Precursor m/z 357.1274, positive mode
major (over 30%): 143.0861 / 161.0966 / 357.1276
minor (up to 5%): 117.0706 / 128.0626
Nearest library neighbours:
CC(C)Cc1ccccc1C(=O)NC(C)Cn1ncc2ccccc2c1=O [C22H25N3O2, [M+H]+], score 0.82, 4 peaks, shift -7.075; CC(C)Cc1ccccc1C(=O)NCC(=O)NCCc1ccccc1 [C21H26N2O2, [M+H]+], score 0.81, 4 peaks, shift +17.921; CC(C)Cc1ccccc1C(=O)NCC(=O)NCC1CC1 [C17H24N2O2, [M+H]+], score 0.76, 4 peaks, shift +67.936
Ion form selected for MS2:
[M+H]+
Q: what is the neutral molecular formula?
C19H20N2O3S
Give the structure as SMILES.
CC(C)Cc1ccccc1-c1nc(-c2ccc(S(C)(=O)=O)cc2)no1
Instrument:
Bruker timsTOF Pro 2
Energy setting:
20 eV
CCS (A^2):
189.9
